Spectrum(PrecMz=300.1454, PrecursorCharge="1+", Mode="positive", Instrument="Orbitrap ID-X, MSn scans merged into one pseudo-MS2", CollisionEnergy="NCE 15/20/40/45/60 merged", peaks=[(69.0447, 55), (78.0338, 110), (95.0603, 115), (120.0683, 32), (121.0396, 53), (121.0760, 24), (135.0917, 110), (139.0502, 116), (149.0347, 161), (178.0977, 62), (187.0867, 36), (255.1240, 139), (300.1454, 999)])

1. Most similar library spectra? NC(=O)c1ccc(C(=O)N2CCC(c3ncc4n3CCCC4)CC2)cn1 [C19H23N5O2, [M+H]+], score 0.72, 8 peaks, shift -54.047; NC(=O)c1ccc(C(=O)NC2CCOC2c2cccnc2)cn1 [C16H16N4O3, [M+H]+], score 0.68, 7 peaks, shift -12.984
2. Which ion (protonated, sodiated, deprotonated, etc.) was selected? [M+H]+
3. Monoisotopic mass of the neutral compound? 299.1382
4. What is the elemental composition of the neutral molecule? C15H17N5O2
5. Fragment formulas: 255.1240 C14H15N4O+; 149.0347 C7H5N2O2+; 95.0603 C5H7N2+
6. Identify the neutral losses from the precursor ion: CH3NO (formamide (or NH3 + CO)) to 255.1240
7. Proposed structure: NC(=O)c1ccc(C(=O)N2CCCC(c3ncc[nH]3)C2)cn1
